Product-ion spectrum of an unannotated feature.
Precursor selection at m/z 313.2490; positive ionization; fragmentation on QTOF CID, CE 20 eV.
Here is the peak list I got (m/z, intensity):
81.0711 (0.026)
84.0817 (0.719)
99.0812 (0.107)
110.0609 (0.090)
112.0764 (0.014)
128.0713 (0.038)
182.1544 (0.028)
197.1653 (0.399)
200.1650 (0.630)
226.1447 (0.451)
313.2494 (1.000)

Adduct [M+H]+ -> M = 313.2490 - 1.0073 = 312.2417 Da
Of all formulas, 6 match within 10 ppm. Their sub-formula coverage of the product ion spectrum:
C17H32N2O3 +1.4 ppm, 62%
C10H29FN8O2 +6.3 ppm, 0%
C15H29FN6 -6.6 ppm, 0%
C17H32F4 -7.3 ppm, 0%
C13H28N8O +10.0 ppm, 18%
m/z 226.1447 -> C12H20NO3+ (from C17H32N2O3); no match within C13H28N8O.
The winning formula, C17H32N2O3, shows a +1.4 ppm deviation and RDBE 3.
Breaking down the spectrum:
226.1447 C12H20NO3+, loss of C5H13N
200.1650 C11H22NO2+, loss of C6H11NO
197.1653 C11H21N2O+, loss of C6H12O2
128.0713 C6H10NO2+, loss of C11H23NO
110.0609 C6H8NO+, loss of C11H25NO2
99.0812 C6H11O+, loss of C11H22N2O2
84.0817 C5H10N+, loss of C12H23NO3; tetrahydropyridinium (piperidine type)
Substructures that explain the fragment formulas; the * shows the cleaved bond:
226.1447 *C(=O)N1CCC(OCC2CCCCO2)CC1
200.1650 *N1CCC(OCC2CCCCO2)CC1
197.1653 *C1CCN(C(=O)NC(CC)CC)CC1
128.0713 *OC1CCN(C(*)=O)CC1
Output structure CCC(CC)NC(=O)N1CCC(OCC2CCCCO2)CC1, formula C17H32N2O3.
WARNING: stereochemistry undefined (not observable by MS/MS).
